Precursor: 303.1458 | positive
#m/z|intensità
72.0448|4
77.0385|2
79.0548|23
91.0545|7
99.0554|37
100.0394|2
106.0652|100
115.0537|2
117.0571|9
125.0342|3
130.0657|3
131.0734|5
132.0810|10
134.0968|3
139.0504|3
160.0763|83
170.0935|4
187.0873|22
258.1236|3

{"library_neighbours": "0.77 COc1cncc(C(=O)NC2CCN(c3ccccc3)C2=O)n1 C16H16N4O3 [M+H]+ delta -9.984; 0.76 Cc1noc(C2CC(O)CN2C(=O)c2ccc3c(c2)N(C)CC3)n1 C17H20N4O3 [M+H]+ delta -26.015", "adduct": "[M+H]+", "neutral_mass": "302.1379", "formula": "C15H18N4O3", "fragments": "187.0873 C11H11N2O+, 160.0763 C10H10NO+, 132.0810 C9H10N+, 117.0571 C8H7N+, 106.0652 C7H8N+, 99.0554 C4H7N2O+, 91.0545 C7H7+, 79.0548 C6H7+", "diagnostic_ions": "91.0545 = benzyl/tropylium", "smiles": "Cc1cc(NC(=O)CN(C)C(=O)C(N)c2ccccc2)no1", "instrument": "Bruker timsTOF Pro 2", "collision_energy": "40 eV", "ccs": "173.9"}
